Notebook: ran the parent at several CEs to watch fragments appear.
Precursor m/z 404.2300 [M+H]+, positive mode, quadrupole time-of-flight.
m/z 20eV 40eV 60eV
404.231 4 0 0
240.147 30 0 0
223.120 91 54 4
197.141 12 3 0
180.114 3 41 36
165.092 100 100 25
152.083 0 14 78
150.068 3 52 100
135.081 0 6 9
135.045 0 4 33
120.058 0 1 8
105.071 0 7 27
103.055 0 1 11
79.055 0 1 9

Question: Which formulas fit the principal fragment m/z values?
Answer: 240.147 C10H18N5O2+, 223.120 C10H15N4O2+, 197.141 C9H17N4O+, 180.114 C9H14N3O+, 165.092 C10H13O2+, 152.083 C7H10N3O+, 135.045 C8H7O2+, 105.071 C8H9+
Question: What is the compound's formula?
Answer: C20H29N5O4
Question: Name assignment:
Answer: 1-[1-(2,5-dimethoxyphenyl)ethyl]-3-(3-{3-oxo-2H,3H,5H,6H,7H,8H-[1,2,4]triazolo[4,3-a]pyridin-2-yl}propyl)urea
Question: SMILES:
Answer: COc1ccc(OC)c(C(C)NC(=O)NCCCn2nc3n(c2=O)CCCC3)c1
